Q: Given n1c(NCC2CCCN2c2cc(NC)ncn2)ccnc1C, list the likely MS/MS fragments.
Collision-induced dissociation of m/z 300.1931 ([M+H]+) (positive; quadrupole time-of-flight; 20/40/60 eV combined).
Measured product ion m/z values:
peak 191.130 1.00 / peak 300.194 0.36 / peak 81.045 0.11 / peak 163.098 0.10 / peak 149.083 0.05
peak 137.083 0.04 / peak 164.119 0.02
CCS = 176.7
